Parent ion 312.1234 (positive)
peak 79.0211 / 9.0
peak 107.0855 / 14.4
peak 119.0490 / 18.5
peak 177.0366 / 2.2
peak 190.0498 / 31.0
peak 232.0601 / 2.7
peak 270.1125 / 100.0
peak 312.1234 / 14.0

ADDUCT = [M+H]+
FORMULA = C18H17NO4
FRAGMENTS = 270.1125 C16H16NO3+, 190.0498 C10H8NO3+, 119.0490 C8H7O+
NEUTRAL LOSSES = C2H2O (ketene) to 270.1125
GROUPS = ester, imide, benzene ring
SMILES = C1CC2C=CC1C1C(=O)N(c3ccc(OC(C)=O)cc3)C(=O)C21
INSTRUMENT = Orbitrap ID-X
COLLISION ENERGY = NCE 30
